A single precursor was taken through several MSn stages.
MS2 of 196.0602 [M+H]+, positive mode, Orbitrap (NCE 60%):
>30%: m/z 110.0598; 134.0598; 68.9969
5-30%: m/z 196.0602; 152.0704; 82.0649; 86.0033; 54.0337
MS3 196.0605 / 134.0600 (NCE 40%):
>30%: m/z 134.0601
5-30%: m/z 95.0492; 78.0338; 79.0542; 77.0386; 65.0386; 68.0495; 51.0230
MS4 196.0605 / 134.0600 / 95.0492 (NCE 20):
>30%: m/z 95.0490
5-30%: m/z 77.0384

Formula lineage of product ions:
C9H10NO4+, minus CH2O3 gives C8H8NO+, minus C2HN gives C6H7O+
1. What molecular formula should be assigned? C9H9NO4
2. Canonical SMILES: O=C(O)c1c(O)cc(=O)n2c1CCC2
3. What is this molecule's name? 7-hydroxy-5-oxo-1,2,3,5-tetrahydroindolizine-8-carboxylic acid
